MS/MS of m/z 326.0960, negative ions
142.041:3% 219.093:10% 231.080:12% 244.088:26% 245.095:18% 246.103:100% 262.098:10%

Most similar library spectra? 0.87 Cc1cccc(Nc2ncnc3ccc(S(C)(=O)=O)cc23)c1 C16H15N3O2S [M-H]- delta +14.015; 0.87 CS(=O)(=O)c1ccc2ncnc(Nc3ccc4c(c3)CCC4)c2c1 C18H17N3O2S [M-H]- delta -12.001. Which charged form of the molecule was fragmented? [M-H]-. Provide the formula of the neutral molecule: C17H17N3O2S. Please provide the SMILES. Cc1cc(C)cc(Nc2ncnc3ccc(S(C)(=O)=O)cc23)c1. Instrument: Bruker timsTOF Pro 2. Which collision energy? 60 eV. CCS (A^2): 184.1.
